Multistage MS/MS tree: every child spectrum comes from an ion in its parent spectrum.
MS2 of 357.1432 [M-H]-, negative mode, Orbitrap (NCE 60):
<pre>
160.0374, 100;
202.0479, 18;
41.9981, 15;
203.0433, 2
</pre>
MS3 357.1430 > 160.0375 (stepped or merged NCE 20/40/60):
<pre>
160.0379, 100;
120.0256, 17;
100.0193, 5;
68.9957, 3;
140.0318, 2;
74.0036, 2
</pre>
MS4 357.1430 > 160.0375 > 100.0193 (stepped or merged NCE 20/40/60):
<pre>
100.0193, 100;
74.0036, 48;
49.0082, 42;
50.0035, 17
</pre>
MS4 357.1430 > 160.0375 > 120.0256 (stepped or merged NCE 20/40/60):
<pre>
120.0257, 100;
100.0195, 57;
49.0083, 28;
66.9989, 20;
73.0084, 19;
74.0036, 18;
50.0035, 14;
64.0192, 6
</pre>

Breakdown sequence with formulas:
C17H20F3N2O3- -(C10H15NO3)-> C7H5F3N- -(F3H3)-> C7H2N-
C17H20F3N2O3- -(C10H15NO3)-> C7H5F3N- -(F2H2)-> C7H3FN-
- Write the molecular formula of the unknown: C17H21F3N2O3
- Enter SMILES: CC(=O)Nc1cc(C(=O)NC2CCC(CO)CC2)cc(C(F)(F)F)c1
